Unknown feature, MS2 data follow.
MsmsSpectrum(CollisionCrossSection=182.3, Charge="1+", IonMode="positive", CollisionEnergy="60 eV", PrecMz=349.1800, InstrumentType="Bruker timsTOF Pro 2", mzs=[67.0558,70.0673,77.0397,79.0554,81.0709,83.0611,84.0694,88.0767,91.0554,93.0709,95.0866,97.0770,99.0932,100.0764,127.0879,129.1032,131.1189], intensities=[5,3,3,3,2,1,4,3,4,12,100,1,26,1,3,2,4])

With [M+H]+ as the ion type, we get M = 349.1800 - 1.0073 = 348.1727.
Accurate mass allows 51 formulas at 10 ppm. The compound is C15H28N2O5S (+2.4 ppm, 3 rings plus double bonds).
Annotated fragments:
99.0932 C5H11N2+, loss of C10H18O5S
95.0866 C7H11+, loss of C8H18N2O5S
93.0709 C7H9+, loss of C8H20N2O5S
84.0694 C4H8N2+, loss of C11H21O5S
67.0558 C5H7+, loss of C10H22N2O5S
Putative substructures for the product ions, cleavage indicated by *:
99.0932 *CN1CCN(*)CC1
95.0866 *CC1(*)CCCCC1
93.0709 *CC1(*)CCCCC1
84.0694 *N1CCN(*)CC1
Hit: methyl 1-({[4-(2-hydroxyethyl)piperazin-1-yl]sulfonyl}methyl)cyclohexane-1-carboxylate, C15H28N2O5S, COC(=O)C1(CS(=O)(=O)N2CCN(CCO)CC2)CCCCC1
